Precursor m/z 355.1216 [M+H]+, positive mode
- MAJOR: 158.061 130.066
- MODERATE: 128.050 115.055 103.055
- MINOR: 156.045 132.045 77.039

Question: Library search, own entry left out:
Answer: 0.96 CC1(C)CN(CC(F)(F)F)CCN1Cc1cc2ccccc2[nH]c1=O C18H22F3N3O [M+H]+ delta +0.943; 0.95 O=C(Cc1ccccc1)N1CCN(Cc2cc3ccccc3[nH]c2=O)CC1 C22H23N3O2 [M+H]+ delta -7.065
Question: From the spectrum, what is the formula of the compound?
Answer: C20H19ClN2O2
Question: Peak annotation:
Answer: 158.061 C10H8NO+, 130.066 C9H8N+, 128.050 C9H6N+, 115.055 C9H7+, 103.055 C8H7+
Question: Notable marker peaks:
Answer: 77.039 = phenyl
Question: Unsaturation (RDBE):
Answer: 12
Question: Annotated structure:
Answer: O=c1[nH]c2ccccc2cc1CN1CCOC(c2ccccc2Cl)C1
Question: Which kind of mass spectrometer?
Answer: Bruker timsTOF Pro 2
Question: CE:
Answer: 60 eV
Question: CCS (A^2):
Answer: 181.9
